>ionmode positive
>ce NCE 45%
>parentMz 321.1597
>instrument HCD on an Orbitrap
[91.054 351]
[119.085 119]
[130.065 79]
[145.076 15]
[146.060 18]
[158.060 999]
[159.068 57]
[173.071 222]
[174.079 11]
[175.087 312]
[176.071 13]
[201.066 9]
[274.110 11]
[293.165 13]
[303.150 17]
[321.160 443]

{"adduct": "[M+H]+", "formula": "C20H20N2O2", "fragments": "175.087 C10H11N2O+; 173.071 C10H9N2O+; 158.060 C10H8NO+; 119.085 C9H11+; 91.054 C7H7+", "groups": "amide, benzene ring, pyridine, furan", "smiles": "C(C)C(C(=O)NCc1ccc(-c2ccoc2)nc1)c1ccccc1"}
